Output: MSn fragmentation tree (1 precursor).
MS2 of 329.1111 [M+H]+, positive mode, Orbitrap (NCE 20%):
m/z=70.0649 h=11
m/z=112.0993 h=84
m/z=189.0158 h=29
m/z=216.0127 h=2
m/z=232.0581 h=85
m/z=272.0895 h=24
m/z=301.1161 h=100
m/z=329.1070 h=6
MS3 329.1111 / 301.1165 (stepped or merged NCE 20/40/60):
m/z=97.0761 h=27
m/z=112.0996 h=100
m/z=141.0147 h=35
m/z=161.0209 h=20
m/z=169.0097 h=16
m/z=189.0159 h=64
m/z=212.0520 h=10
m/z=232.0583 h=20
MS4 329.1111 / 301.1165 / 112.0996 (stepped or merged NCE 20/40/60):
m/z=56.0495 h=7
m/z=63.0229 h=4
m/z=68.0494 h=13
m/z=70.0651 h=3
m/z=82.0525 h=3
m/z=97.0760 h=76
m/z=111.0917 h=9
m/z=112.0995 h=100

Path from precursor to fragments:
C15H16F3N2O3+, minus CO gives C14H16F3N2O2+, minus C8H4F3O2 gives C6H12N2+
Neutral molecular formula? C15H15F3N2O3
Which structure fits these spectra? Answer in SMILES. O=C(c1cc(O)ccc1C(F)(F)F)N1CCN(C2CC2)C(=O)C1
